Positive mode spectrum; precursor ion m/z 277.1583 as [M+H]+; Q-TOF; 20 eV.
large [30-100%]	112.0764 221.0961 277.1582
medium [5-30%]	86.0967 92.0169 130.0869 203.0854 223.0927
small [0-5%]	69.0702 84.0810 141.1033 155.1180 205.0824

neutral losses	C4H8 (butene) to 221.0961
formula	C12H24N2O3S
rdbe	2
smiles	CC1CCN(C(=O)NCCS(=O)(=O)C(C)(C)C)C1
